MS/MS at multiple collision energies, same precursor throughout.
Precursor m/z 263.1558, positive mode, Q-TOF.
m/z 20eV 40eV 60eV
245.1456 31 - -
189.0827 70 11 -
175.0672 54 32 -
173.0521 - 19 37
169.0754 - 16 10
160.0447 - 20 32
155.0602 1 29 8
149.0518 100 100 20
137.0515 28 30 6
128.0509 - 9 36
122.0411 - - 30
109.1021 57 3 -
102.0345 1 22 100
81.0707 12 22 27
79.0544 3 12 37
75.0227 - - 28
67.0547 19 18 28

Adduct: [M+H]+
Fragments: 245.1456 C15H18FN2+, 189.0827 C11H10FN2+, 175.0672 C10H8FN2+, 173.0521 C10H6FN2+, 169.0754 C11H9N2+, 160.0447 C9H5FN2+, 155.0602 C10H7N2+, 149.0518 C8H6FN2+
Formula: C15H19FN2O
Smiles: CC(C)C(O)C1(CNc2ccc(C#N)cc2F)CC1
Name: 3-fluoro-4-({[1-(1-hydroxy-2-methylpropyl)cyclopropyl]methyl}amino)benzonitrile
